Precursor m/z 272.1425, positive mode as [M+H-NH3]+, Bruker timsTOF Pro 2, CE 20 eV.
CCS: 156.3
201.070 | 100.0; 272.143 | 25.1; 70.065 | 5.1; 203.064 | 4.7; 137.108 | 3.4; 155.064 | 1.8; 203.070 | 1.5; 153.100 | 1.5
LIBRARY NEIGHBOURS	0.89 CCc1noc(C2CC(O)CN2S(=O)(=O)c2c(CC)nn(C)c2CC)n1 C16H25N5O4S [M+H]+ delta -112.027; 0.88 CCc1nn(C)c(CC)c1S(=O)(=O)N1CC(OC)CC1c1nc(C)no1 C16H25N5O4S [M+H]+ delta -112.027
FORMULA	C12H24N4O2S
FRAGMENTS	201.070 C8H13N2O2S+, 137.108 C8H13N2+, 70.065 C4H8N+
SMILES	CCc1nn(C)c(CC)c1S(=O)(=O)N(C)C(C)CN
